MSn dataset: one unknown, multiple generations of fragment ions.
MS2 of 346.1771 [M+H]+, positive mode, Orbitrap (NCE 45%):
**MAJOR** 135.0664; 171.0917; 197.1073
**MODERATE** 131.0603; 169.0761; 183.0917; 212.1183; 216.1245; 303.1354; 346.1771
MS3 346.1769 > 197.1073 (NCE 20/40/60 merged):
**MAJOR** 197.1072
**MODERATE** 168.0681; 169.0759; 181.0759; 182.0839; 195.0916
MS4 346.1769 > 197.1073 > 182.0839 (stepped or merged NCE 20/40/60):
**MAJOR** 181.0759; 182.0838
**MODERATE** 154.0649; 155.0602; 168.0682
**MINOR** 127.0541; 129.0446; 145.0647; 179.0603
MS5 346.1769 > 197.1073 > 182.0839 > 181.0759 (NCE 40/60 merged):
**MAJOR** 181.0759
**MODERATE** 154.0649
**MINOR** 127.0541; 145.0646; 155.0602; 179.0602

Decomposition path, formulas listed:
C19H20N7+ -(C6H7N5)-> C13H13N2+ -(CH3)-> C12H10N2+ -(H)-> C12H9N2+
1. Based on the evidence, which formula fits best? C19H19N7
2. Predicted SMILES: Cc1nnc2c(N3CCC(c4ccc5cccnc5n4)CC3)nccn12
